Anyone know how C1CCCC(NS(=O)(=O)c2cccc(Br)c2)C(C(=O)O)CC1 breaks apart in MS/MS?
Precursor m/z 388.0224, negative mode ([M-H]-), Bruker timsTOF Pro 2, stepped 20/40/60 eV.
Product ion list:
78.918  342
218.912  124
233.923  804
297.050  40
388.021  999
